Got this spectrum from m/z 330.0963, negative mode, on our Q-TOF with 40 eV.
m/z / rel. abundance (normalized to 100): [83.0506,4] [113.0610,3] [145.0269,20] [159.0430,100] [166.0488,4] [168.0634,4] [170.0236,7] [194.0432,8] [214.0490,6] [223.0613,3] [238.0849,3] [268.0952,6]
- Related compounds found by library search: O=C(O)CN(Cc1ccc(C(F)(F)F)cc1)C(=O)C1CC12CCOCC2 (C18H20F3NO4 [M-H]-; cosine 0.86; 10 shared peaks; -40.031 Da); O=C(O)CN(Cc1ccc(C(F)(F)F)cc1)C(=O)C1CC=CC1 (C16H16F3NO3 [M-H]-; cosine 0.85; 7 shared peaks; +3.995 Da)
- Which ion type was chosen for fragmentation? [M-H]-
- what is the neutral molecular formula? C15H16F3NO4
- Which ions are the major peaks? 268.0952 C14H13F3NO-, 214.0490 C10H7F3NO-, 170.0236 C10H4NO2-, 159.0430 C8H6F3-, 145.0269 C7H4F3-
- Which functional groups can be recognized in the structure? carboxylic acid, amide, benzene ring, trifluoromethyl
- Give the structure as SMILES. O=C(O)CN(Cc1ccc(C(F)(F)F)cc1)C(=O)C1CCCO1
- So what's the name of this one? 2-[1-(oxolan-2-yl)-N-{[4-(trifluoromethyl)phenyl]methyl}formamido]acetic acid
